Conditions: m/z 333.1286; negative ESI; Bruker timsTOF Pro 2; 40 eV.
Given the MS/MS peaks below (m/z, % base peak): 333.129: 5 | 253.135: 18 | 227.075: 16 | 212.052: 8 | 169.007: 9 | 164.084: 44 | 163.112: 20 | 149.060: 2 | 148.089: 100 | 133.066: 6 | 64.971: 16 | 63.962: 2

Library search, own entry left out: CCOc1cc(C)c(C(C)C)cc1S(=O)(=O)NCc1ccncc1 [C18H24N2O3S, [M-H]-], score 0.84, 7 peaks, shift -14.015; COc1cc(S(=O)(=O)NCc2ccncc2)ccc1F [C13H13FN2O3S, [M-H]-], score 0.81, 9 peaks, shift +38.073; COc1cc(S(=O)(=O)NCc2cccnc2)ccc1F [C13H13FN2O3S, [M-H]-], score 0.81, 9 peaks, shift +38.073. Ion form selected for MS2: [M-H]-. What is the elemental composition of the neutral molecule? C17H22N2O3S. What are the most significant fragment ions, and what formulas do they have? 227.075 C11H15O3S-; 163.112 C11H15O-; 148.089 C10H12O-. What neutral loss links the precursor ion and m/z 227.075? C6H6N2. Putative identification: 4-methoxy-2-methyl-5-(propan-2-yl)-N-[(pyridin-4-yl)methyl]benzene-1-sulfonamide. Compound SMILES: CC(C)c1cc(S(=O)(=O)NCc2ccncc2)c(C)cc1OC.
